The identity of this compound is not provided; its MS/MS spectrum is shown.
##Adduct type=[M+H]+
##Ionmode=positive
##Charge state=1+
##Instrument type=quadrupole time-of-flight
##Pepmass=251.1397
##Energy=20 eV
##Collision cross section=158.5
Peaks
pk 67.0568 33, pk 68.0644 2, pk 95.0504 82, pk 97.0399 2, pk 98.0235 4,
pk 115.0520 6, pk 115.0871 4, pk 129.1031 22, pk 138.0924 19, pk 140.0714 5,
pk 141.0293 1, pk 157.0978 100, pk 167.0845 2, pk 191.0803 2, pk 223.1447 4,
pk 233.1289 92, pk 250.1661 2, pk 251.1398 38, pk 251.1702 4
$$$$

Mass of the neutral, [M+H]+ basis: 251.1397 - 1.0073 = 250.1324 Da
Of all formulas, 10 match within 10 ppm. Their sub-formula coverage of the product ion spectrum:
C10H19FN2O4 -1.8 ppm, 80%
C13H18N2O3 +2.7 ppm, 88%
C7H19N6O2P +6.8 ppm, 88%
Parsimony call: C13H18N2O3 (+2.7 ppm, RDBE 6) beats C7H19N6O2P, which covers the fragments equally but needs more heteroatom kinds.
Diagnostic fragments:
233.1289 C13H17N2O2+, loss of water (H2O)
157.0978 C7H13N2O2+, loss of C6H6O
140.0714 C7H10NO2+, loss of C6H9NO
138.0924 C8H12NO+, loss of C5H7NO2
129.1031 C6H13N2O+, loss of C7H6O2
115.0520 C4H7N2O2+, loss of C9H12O
95.0504 C6H7O+, loss of C7H12N2O2
Matched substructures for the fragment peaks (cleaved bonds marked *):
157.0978 *NC1CC(=O)N(C(C)C)C1=O
140.0714 *C1CC(=O)N(C(C)C)C1=O
138.0924 *CC(*)NC(=O)C1CC=CC1
115.0520 *NC1CC(=O)N(*)C1=O
In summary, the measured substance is CC(C)N1C(=O)CC(NC(=O)C2CC=CC2)C1=O, of composition C13H18N2O3.
